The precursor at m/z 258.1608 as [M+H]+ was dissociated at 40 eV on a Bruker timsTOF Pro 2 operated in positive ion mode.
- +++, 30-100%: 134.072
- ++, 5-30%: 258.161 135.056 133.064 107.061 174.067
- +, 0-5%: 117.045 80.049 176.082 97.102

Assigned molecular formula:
C15H19N3O
Best-matching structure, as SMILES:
O=C(CC1CCCCC1)Nc1ccc2nc[nH]c2c1
